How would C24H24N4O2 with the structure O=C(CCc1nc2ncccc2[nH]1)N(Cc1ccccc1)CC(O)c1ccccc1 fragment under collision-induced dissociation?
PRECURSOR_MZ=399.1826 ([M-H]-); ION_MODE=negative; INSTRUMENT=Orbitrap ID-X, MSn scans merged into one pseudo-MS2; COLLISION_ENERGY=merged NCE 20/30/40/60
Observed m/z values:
mz <- c(41.0032, 50.0035, 91.0302, 118.0411, 142.0411, 144.0566, 172.0513, 279.1247, 399.1827)
intensity <- c(11, 2, 5, 27, 9, 100, 56, 3, 2)
ann <- c("C2HO-", NA, NA, "C6H4N3-", NA, "C8H6N3-", "C9H6N3O-", "C16H15N4O-", "C24H23N4O2-")
